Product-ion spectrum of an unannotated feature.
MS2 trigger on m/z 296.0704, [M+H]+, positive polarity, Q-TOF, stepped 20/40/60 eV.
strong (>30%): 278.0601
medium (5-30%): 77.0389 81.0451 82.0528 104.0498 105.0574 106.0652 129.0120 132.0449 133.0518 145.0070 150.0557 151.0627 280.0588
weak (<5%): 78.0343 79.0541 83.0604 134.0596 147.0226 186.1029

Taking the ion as [M+H]+, the neutral mass is 296.0704 - 1.0073 = 295.0631 Da.
The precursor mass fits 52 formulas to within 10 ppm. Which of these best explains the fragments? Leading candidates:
C12H10F5NO2 -0.2 ppm, 70%
C10H7F2N7O2 +0.7 ppm, 81%
C20H9NO2 -0.7 ppm, 70%
C12H13N3O4S +1.5 ppm, 90%
C10H15F2N3OS2 +2.2 ppm, 74%
Fragment-based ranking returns C12H13N3O4S; error = +1.5 ppm, RDBE = 8.
Reading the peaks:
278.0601 C12H12N3O3S+, loss of water (H2O)
151.0627 C8H9NO2+, loss of C4H5N2O2S
145.0070 C4H5N2O2S+, loss of C8H9NO2
132.0449 C8H6NO+, loss of C4H8N2O3S
129.0120 C4H5N2OS+, loss of C8H9NO3
106.0652 C7H8N+, loss of C5H6N2O4S
105.0574 C7H7N+, loss of C5H7N2O4S
104.0498 C7H6N+, loss of C5H8N2O4S
77.0389 C6H5+, loss of C6H9N3O4S; phenyl
Conclusion: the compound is Cc1ccc(NS(=O)(=O)c2cnn(C)c2)cc1C(=O)O, formula C12H13N3O4S.
